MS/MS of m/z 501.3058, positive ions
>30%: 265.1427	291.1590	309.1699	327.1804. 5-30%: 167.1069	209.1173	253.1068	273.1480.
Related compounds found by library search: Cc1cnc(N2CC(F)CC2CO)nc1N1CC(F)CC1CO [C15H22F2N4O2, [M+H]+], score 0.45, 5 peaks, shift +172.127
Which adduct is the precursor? [M+H]+
Neutral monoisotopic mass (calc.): 500.2985
Possible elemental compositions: C26H44O9 (0.0 ppm), C17H38F2N10O5 (-1.9 ppm), C20H45N4O8P (+2.0 ppm), C18H42FN8O5P (-2.9 ppm), C29H42FN2O2P (+3.5 ppm); 66 CHNOPSFCl formulas within 5 ppm
What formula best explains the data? C26H44O9
Write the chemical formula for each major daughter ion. 327.1804 C17H27O6+; 309.1699 C17H25O5+; 291.1590 C17H23O4+
Please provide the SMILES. CC(=CC(=O)OCCCCCCCCC(=O)O)CC1OCC(CC2OC2C(C)C(C)O)C(O)C1O
Library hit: Mupirocin
Instrument: Orbitrap ID-X
Collision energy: 15% (normalized)
